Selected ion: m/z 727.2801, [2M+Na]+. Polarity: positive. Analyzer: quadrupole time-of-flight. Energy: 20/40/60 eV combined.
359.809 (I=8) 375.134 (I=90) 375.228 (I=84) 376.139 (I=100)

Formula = C17H24N2O4S
